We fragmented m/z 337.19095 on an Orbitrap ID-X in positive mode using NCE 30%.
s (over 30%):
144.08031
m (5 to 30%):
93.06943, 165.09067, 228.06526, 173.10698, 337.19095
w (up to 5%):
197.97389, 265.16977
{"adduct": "[M+H]+", "formula": "C21H24N2O2", "name": "Catharanthine", "smiles": "CCC1=CC2CN3CCc4c([nH]c5ccccc45)C(C(=O)OC)(C2)C13"}
